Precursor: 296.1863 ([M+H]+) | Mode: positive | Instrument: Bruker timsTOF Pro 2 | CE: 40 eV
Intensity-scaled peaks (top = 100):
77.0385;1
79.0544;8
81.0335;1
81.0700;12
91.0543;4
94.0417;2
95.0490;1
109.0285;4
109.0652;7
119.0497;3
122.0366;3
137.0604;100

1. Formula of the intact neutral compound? C16H25NO4
2. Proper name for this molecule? 6-(methoxymethyl)-2,2-dimethyl-4-[2-(propan-2-yl)furan-3-carbonyl]morpholine
3. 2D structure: COCC1CN(C(=O)c2ccoc2C(C)C)CC(C)(C)O1
